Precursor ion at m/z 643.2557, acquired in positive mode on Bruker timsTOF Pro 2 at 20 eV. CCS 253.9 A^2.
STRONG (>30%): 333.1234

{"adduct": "[2M+Na]+", "formula": "C15H19FN2O4"}
